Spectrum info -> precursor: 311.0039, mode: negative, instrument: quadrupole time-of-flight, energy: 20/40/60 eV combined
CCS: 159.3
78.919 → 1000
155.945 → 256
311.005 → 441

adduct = [M-H]-
formula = C12H13BrN2O3
fragments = 155.945 C5H3BrN-; 78.919 Br-
smiles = Brc1cnccc1C(=O)N1CCCCC1C(=O)O
